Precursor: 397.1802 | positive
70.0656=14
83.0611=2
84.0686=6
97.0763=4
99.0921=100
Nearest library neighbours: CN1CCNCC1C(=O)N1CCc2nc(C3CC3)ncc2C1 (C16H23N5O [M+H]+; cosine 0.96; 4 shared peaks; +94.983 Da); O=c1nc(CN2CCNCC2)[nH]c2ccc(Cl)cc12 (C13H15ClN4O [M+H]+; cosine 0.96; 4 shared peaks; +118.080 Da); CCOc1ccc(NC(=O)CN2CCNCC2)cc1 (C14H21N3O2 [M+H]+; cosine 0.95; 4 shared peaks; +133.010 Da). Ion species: [M+H]+. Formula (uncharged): C19H28N2O5S. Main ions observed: 99.0921 C5H11N2+; 97.0763 C5H9N2+; 84.0686 C4H8N2+; 70.0656 C4H8N+. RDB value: 7. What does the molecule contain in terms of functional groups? carboxylic acid; tertiary amine; sulfonamide; benzene ring; piperazine. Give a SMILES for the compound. CC(C)c1ccc(C(=O)O)cc1S(=O)(=O)N1CCN(CC2CCOC2)CC1. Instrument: Bruker timsTOF Pro 2. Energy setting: 60 eV. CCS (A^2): 196.4.
